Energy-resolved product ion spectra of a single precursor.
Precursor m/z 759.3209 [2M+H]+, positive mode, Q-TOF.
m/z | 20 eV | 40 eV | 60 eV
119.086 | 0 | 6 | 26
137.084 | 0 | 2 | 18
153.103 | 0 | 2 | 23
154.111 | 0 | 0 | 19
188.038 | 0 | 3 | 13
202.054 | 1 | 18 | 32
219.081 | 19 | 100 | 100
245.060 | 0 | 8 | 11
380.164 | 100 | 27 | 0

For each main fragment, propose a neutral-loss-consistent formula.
202.054 C8H12NO3S+; 188.038 C7H10NO3S+; 153.103 C8H13N2O+; 119.086 C9H11+
Which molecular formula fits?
C18H25N3O4S
Compound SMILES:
CCc1cccc(CNC(=O)N2CC3(C2)C(C(=O)NC)CCS3(=O)=O)c1
